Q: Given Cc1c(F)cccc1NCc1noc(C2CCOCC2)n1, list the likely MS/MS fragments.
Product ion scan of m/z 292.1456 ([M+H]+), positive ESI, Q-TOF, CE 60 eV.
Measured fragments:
<peaks>
83.0287 8
109.0450 54 <C7H6F+>
121.0329 9 <C7H4FN+>
124.0561 12 <C7H7FN+>
125.0640 13 <C7H8FN+>
136.0435 10
136.0563 36 <C8H7FN+>
137.0529 25
138.0716 17 <C8H9FN+>
148.0424 11
149.0512 12
151.0671 100
161.0514 13
163.0665 42
164.0648 57
178.0777 9 <C9H9FN3+>
</peaks>
Collision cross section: 171.3
